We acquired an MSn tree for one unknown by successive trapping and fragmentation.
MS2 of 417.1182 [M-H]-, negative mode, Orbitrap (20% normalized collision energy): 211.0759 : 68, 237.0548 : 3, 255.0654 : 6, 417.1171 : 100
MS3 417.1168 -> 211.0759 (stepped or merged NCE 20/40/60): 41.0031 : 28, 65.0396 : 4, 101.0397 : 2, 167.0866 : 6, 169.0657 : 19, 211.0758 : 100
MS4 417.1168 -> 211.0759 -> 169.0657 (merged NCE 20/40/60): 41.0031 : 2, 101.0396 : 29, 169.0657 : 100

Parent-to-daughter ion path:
C21H21O9- -(C7H10O7)-> C14H11O2- -(C2H2O)-> C12H9O-
- Write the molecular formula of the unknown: C21H22O9
- What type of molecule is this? Phenylpropanoids and polyketides / Stilbenes
- Give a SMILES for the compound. O=C(OC1OC(CO)C(O)C(O)C1O)c1c(O)cc(O)cc1C=Cc1ccccc1
